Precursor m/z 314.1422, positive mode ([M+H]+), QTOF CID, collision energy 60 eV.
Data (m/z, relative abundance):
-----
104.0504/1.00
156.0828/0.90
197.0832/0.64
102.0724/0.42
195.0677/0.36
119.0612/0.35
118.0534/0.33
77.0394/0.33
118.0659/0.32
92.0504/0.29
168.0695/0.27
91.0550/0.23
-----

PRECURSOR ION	C16H17FN5O+
FORMULA	C16H16FN5O
GROUPS	alcohol, aniline nitrogen, benzene ring, pyrrolidine
NAME	[(2S,4S)-4-fluoro-1-{3-phenyl-[1,2,4]triazolo[4,3-b]pyridazin-6-yl}pyrrolidin-2-yl]methanol
SMILES	OCC1CC(F)CN1c1ccc2nnc(-c3ccccc3)n2n1
